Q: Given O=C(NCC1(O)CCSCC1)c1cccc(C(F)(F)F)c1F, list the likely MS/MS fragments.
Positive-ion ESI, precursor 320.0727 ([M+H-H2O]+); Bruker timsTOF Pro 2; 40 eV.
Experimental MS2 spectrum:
77.0387:12[C6H5+] 79.0544:33[C6H7+] 85.0107:8[C4H5S+] 113.0425:52[C6H9S+] 115.0381:3 163.0176:8 191.0125:100[C8H3F4O+]
